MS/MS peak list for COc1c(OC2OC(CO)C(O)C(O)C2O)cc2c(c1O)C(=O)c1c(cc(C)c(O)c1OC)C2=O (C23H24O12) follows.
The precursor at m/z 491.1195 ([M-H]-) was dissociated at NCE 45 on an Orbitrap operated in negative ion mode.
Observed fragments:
{"mz_values": [313.0351, 476.0954, 285.0403, 298.0115, 461.0720, 299.0193, 314.0430, 270.0167, 329.0661, 282.0530, 433.0776, 315.0508],
 "intensity_values": [999, 362, 296, 211, 170, 136, 132, 109, 65, 38, 38, 35],
 "assignment": ["C16H9O7-", "C22H20O12-", "C15H9O6-", "", "C21H17O12-", "", "C16H10O7-", "", "C17H13O7-", "C16H10O5-", "C20H17O11-", "C16H11O7-"]}
